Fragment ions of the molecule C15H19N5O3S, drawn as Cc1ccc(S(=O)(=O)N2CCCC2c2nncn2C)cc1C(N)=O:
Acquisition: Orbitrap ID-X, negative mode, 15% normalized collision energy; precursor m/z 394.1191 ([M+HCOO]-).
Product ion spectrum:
# M/Z,Abundance,annotation
44.9980,1000,
198.0236,227,C8H8NO3S-
348.1154,895,
